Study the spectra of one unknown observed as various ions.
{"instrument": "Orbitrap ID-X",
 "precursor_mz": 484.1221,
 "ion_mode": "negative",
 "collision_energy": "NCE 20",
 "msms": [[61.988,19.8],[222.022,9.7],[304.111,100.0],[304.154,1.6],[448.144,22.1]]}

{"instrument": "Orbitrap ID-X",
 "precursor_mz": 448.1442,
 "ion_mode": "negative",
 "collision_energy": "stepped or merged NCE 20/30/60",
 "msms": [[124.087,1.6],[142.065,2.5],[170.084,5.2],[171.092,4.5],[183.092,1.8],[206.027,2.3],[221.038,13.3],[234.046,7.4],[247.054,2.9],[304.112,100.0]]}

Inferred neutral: 449.1527 from 484.1221 as [M+Cl]-; 449.1515 from 448.1442 as [M-H]-
Q: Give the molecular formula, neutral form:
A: C23H23N5O3S
Q: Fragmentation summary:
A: from the [M+Cl]- precursor, 448.144 C23H22N5O3S-
Q: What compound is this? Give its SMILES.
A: CC1=C(c2ccccc2)S(=O)(=O)N=C1N1CCCN(C(=O)Nc2cccc(C#N)c2)CC1
Q: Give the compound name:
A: N-(3-CYANOPHENYL)-4-(4-METHYL-1,1-DIOXIDO-5-PHENYL-3-ISOTHIAZOLYL)-1,4-DIAZEPANE-1-CARBOXAMIDE
